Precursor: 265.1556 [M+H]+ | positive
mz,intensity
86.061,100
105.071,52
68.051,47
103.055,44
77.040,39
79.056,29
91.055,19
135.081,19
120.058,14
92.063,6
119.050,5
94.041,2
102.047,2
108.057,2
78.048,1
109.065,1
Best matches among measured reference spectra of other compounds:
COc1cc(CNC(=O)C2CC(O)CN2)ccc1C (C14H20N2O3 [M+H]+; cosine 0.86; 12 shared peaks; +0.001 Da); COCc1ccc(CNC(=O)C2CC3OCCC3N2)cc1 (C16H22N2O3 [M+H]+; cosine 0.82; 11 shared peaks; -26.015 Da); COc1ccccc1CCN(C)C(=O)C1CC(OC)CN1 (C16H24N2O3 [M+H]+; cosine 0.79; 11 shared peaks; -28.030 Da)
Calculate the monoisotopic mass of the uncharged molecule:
264.1474
Give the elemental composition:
C14H20N2O3
Can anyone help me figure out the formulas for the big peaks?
105.071 C8H9+, 103.055 C8H7+, 86.061 C4H8NO+, 77.040 C6H5+, 68.051 C4H6N+
Indicative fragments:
91.055 = benzyl/tropylium; 77.040 = phenyl
Any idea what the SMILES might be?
COc1cccc(CCNC(=O)C2CC(O)CN2)c1
MS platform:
Bruker timsTOF Pro 2
Which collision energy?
60 eV
